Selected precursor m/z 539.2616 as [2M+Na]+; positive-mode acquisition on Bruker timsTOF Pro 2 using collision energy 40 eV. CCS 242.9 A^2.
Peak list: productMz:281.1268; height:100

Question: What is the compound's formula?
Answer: C15H18N2O2
Question: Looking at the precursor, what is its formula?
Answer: C30H36N4NaO4+
Question: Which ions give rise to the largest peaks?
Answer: 281.1268 C15H18N2NaO2+
